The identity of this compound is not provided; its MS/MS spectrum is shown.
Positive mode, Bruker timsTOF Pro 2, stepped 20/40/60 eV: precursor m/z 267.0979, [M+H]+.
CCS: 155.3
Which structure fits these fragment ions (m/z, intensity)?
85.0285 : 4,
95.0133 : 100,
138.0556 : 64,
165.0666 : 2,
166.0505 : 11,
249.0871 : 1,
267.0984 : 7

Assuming [M+H]+, subtracting the adduct gives 267.0979 - 1.0073 = 266.0906 Da for the neutral.
24 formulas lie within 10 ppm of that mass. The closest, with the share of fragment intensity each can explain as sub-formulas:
C12H14N2O5 +1.3 ppm, 100%
C9H15FN2O6 -3.0 ppm, 100%
C10H11FN6O2 -8.0 ppm, 100%
Result: C12H14N2O5 (+1.3 ppm, RDBE 7). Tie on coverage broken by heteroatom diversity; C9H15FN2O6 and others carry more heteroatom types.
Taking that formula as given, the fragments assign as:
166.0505 C8H8NO3+, loss of C4H7NO2
138.0556 C7H8NO2+, loss of C5H7NO3
95.0133 C5H3O2+, loss of C7H12N2O3
85.0285 C4H5O2+, loss of C8H10N2O3
Rough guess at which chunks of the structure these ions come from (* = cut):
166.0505 *C(=O)C(C)NC(=O)c1ccco1
138.0556 *C(C)NC(=O)c1ccco1
95.0133 *C(=O)c1ccco1
85.0285 *C1COC(=O)C1
Our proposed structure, CC(NC(=O)c1ccco1)C(=O)NC1COC(=O)C1, matches the formula C12H14N2O5.
